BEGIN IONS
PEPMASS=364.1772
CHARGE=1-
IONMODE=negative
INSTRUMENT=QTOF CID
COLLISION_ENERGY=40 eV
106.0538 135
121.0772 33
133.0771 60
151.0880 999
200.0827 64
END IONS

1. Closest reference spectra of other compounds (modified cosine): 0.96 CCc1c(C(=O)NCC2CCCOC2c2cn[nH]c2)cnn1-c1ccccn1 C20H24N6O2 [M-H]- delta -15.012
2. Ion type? [M-H]-
3. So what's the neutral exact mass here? 365.1852
4. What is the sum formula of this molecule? C20H23N5O2
5. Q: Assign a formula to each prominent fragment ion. 200.0827 C11H10N3O-, 151.0880 C8H11N2O-, 133.0771 C8H9N2-, 121.0772 C7H9N2-, 106.0538 C6H6N2-
6. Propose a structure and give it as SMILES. O=C(NCC1CCCOC1c1cn[nH]c1)c1cccc(Cn2ccnc2)c1
